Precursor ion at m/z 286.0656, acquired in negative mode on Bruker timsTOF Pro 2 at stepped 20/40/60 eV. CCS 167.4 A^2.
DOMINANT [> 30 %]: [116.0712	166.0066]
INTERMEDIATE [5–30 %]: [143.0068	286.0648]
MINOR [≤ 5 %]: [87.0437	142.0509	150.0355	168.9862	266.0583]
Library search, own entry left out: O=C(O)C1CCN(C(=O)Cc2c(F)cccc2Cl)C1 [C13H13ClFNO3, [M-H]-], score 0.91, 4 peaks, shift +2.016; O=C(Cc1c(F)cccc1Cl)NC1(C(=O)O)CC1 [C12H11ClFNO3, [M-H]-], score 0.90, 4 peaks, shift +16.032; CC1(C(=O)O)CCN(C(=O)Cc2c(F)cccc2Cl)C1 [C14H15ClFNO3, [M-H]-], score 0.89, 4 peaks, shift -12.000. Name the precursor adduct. [M-H]-. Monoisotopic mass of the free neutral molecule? 287.0724. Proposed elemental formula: C13H15ClFNO3. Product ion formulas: 266.0583 C13H13ClNO3-, 168.9862 C8H3ClFO-, 166.0066 C8H5ClNO-, 143.0068 C7H5ClF-, 116.0712 C5H10NO2-, 87.0437 C4H7O2-. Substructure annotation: carboxylic acid; amide; benzene ring; aryl fluoride; aryl chloride. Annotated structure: CC(C)(CNC(=O)Cc1c(F)cccc1Cl)C(=O)O.
